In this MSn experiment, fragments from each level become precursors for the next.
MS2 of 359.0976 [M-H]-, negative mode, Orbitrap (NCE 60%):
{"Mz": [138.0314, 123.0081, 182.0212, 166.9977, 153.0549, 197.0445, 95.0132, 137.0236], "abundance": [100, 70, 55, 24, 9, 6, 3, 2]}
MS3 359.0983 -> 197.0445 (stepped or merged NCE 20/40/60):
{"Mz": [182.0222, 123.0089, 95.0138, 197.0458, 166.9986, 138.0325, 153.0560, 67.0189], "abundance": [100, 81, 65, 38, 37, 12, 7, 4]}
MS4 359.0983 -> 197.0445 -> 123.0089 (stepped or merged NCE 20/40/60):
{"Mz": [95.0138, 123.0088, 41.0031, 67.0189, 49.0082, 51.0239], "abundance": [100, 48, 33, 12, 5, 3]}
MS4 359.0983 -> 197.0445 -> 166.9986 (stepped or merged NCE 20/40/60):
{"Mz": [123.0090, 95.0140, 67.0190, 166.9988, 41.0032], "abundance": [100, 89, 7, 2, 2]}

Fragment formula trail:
C15H19O10- -(C6H10O5)-> C9H9O5- -(C3H6O2)-> C6H3O3-
C15H19O10- -(C6H10O5)-> C9H9O5- -(C2H6)-> C7H3O5-
Predicted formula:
C15H20O10
State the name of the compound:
Glucosyringic acid
Structure, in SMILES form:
COc1cc(C(=O)O)cc(OC)c1OC1OC(CO)C(O)C(O)C1O
